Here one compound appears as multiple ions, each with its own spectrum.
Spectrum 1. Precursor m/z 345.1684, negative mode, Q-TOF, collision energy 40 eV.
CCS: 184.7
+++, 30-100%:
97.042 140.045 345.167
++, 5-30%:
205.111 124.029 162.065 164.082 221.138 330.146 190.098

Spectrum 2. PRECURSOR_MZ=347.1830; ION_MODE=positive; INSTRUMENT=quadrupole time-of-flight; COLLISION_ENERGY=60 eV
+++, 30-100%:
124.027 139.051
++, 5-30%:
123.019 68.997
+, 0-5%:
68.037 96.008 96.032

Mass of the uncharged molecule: 346.1757 from 345.1684 as [M-H]-, 346.1757 from 347.1830 as [M+H]+.
Formula	C16H22N6O3
Fragments	from the [M+H]+ precursor, 139.051 C6H7N2O2+, 123.019 C5H3N2O2+, 68.037 C3H4N2+
Smiles	COc1c(C(=O)N2CCC(c3cc(O)nc(N(C)C)n3)C2)cnn1C
Name	2-(dimethylamino)-6-[1-(5-methoxy-1-methyl-1H-pyrazole-4-carbonyl)pyrrolidin-3-yl]pyrimidin-4-ol
